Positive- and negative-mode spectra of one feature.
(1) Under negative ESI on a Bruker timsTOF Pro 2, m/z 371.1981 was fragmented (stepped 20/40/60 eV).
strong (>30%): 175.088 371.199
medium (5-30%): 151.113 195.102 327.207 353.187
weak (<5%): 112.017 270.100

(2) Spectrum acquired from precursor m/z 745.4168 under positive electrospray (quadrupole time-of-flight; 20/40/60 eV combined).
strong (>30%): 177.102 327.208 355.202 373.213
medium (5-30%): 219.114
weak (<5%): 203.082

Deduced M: 372.2054 from 371.1981 as [M-H]-, 372.2048 from 745.4168 as [2M+H]+.
Formula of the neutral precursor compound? C21H28N2O4
Top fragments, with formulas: from the [2M+H]+ precursor, 373.213 C21H29N2O4+, 355.202 C21H27N2O3+, 327.208 C20H27N2O2+, 219.114 C12H15N2O2+, 177.102 C10H13N2O+
Predicted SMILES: CC(CC(=O)O)(C(=O)Nc1ccc(N2CCCC2=O)cc1)C1CCCCC1
